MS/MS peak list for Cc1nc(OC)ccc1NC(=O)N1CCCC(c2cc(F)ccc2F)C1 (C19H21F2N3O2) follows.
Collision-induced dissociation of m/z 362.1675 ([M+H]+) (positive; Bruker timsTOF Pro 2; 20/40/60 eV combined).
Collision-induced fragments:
w [≤ 5 %]: 78.034 [C5H4N+],121.040
m [5–30 %]: 105.046,122.048,133.041,150.043 [C7H6N2O2+],198.109 [C11H14F2N+],362.168 [C19H22F2N3O2+]
s [> 30 %]: 165.067 [C8H9N2O2+]
Collision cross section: 186.7
